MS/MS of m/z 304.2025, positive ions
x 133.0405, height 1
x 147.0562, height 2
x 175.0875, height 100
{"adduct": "[M+H]+", "candidate_formulas": "C17H25N3O2 (+1.8 ppm), C12H26ClN7 (+4.6 ppm), C10H22FN9O (+6.9 ppm), C14H29N3O2S (-9.3 ppm); 10 CHNOPSFCl formulas within 10 ppm", "formula": "C17H25N3O2", "precursor_ion": "C17H26N3O2+", "fragments": "175.0875 C10H11N2O+", "smiles": "CCC1(C)CN(C(=O)Nc2cnc3c(c2)CCCC3)CCO1", "instrument": "Bruker timsTOF Pro 2", "collision_energy": "40 eV", "ccs": "181.6"}
